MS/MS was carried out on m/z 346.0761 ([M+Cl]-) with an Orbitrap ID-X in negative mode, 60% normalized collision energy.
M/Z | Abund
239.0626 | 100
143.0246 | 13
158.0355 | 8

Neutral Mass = 311.1070
Formula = C17H14FN3O2
Fragments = 158.0355 C8H4N3O-; 143.0246 C8H3N2O-
Smiles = Fc1ccc(C(=O)Nc2ccc(-c3nnc(CC)o3)cc2)cc1
